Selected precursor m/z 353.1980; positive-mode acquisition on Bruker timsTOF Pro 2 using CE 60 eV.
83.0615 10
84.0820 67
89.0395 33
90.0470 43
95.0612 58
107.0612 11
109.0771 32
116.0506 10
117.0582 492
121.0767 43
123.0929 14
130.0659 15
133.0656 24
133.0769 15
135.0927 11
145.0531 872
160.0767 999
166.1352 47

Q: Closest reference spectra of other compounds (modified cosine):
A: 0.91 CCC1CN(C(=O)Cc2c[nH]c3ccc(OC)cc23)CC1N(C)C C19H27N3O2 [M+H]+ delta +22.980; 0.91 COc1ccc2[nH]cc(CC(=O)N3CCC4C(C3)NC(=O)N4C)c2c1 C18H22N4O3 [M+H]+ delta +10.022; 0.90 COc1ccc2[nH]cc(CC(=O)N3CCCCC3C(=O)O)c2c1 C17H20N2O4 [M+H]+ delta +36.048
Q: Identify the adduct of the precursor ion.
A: [M+H]+
Q: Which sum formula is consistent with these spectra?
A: C20H24N4O2
Q: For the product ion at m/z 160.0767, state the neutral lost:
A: C10H15N3O
Q: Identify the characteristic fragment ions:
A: 84.0820 = tetrahydropyridinium (piperidine type)
Q: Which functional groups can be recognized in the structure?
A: amide; methoxy; benzene ring; indole; piperidine; pyrazole
Q: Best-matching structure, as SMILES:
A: COc1ccc2[nH]cc(CC(=O)N3CCC(c4ccnn4C)CC3)c2c1
